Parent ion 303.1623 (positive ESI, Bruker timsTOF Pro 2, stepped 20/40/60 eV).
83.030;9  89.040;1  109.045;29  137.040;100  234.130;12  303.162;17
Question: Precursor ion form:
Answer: [M+H]+
Question: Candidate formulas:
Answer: C16H19FN4O (+2.4 ppm), C11H19F5N4 (+6.7 ppm), C13H25F3O2S (+7.6 ppm); 23 CHNOPSFCl formulas within 10 ppm
Question: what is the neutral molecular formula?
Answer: C16H19FN4O
Question: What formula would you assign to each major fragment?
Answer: 234.130 C14H17FNO+; 137.040 C8H6FO+; 109.045 C7H6F+
Question: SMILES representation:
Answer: Cc1cccc(C(=O)N2CCC(Cn3cncn3)CC2)c1F
